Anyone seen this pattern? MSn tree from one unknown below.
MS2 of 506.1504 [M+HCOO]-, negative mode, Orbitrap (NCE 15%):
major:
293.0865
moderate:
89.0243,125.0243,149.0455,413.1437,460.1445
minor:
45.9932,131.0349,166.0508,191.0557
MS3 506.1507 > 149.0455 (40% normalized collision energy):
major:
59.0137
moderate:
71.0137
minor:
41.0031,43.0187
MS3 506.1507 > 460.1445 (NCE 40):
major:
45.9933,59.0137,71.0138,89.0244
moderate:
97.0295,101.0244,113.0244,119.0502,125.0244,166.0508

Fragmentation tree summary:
C20H28NO14- -(C15H19NO9)-> C5H9O5-
C20H28NO14- -(CH2O2)-> C19H26NO12-
1. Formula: C19H27NO12
2. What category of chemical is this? Organic oxygen compounds > Organooxygen compounds > Carbohydrates and carbohydrate conjugates
3. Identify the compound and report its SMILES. O=[N+]([O-])CCc1ccc(OC2OC(COC3OCC(O)C(O)C3O)C(O)C(O)C2O)cc1
4. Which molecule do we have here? Thalictricoside
5. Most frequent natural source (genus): Sagittaria
